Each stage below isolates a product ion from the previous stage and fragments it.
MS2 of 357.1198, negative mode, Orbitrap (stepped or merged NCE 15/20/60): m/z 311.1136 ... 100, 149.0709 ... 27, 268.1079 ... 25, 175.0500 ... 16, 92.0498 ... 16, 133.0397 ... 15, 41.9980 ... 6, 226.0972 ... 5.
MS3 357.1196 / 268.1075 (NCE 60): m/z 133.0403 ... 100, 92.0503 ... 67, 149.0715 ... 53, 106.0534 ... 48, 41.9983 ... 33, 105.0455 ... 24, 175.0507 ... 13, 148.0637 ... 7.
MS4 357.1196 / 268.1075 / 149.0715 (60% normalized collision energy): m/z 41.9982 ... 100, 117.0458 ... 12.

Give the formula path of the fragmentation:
C17H17N4O5-, minus C2H3NO3 gives C15H14N3O2-, minus C7H5NO gives C8H9N2O-
ADDUCT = [M+HCOO]-
FORMULA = C16H16N4O3
SMILES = CC(=O)Nc1ccc(NC(=O)c2ccc(NC(N)=O)cc2)cc1
